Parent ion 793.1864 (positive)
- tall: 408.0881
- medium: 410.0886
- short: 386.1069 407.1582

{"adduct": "[2M+Na]+", "neutral_mass": "385.0984", "formula": "C20H19NO5S", "precursor_ion": "C40H38N2NaO10S2+", "instrument": "Bruker timsTOF Pro 2", "collision_energy": "40 eV", "ccs": "262.3"}
